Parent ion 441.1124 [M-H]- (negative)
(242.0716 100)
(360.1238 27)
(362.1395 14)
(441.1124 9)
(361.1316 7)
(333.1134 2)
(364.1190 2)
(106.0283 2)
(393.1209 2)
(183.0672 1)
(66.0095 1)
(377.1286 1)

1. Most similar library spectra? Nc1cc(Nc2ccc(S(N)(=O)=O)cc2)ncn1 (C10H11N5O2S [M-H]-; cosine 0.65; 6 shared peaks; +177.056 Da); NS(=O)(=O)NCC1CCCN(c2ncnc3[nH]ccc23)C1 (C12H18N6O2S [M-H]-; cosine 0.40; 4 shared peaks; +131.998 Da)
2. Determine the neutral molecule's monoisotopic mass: 442.1212
3. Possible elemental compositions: C12H26ClF2N4O7P (+0.2 ppm), C14H26N4O8S2 (+1.1 ppm), C23H18N6O2S (-3.4 ppm), C12H29ClFN4O6PS (-4.8 ppm); 154 CHNOPSFCl formulas within 5 ppm
4. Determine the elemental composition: C23H18N6O2S
5. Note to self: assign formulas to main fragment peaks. 362.1395 C23H16N5-; 361.1316 C23H15N5-; 360.1238 C23H14N5-
6. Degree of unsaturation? 18
7. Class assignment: Organoheterocyclic compounds > Diazines > Pyrimidines and pyrimidine derivatives
8. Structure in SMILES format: NS(=O)(=O)c1ccc(Nc2nc(-c3cccc(-c4ccccc4)c3)c3[nH]cnc3n2)cc1
9. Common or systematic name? CDK2 inhibitor 73
10. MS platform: Orbitrap ID-X
11. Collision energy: NCE 60
